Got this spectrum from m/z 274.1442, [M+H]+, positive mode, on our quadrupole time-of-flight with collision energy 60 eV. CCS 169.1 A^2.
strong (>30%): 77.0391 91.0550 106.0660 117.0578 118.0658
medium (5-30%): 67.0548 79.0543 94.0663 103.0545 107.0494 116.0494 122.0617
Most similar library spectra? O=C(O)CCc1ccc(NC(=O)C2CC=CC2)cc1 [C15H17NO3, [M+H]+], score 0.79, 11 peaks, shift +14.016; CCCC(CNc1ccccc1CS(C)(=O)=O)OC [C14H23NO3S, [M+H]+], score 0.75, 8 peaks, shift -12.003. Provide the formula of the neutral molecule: C16H19NO3. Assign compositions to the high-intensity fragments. 118.0658 C8H8N+; 106.0660 C7H8N+; 91.0550 C7H7+. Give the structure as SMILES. c1cc(NC(=O)CC2C=CCC2)ccc1CCC(=O)O.
